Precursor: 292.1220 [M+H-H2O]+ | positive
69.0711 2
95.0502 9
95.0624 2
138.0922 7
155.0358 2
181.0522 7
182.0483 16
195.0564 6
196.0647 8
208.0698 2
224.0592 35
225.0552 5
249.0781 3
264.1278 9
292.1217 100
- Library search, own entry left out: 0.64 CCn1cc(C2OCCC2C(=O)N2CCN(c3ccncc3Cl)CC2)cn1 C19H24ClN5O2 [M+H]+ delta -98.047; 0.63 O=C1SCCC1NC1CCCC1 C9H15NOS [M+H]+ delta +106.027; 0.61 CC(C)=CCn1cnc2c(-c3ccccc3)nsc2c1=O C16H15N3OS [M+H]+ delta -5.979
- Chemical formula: C15H20ClN3O2
- Major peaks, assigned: 264.1278 C14H19ClN3+, 224.0592 C10H11ClN3O+, 196.0647 C9H11ClN3+, 182.0483 C8H9ClN3+, 95.0502 C6H7O+
- Functional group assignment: amide; alcohol; pyridine; piperazine; aryl chloride
- Write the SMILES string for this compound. C1CC1C(C)(O)C(=O)N1CCN(c2ncccc2Cl)CC1
- MS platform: Bruker timsTOF Pro 2
- CE: 20 eV
- CCS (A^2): 165.4
